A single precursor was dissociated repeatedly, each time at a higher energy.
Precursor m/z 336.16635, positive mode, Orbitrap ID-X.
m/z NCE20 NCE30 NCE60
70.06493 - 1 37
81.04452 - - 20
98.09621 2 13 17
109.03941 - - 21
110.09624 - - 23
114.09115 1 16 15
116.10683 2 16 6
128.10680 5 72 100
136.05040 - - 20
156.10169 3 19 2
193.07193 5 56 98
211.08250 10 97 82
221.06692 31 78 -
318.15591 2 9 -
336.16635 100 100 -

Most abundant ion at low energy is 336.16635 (C15H22N5O4+); at high energy it is 128.10680 (C7H14NO+).
ADDUCT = [M+H]+
FRAGMENTS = 221.06692 C9H9N4O3+, 193.07193 C8H9N4O2+, 156.10169 C8H14NO2+, 128.10680 C7H14NO+, 116.10683 C6H14NO+, 114.09115 C6H12NO+, 110.09624 C7H12N+, 98.09621 C6H12N+
FORMULA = C15H21N5O4
SMILES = CC1CN(C(=O)Cn2cnc3c2c(=O)n(C)c(=O)n3C)CC(C)O1
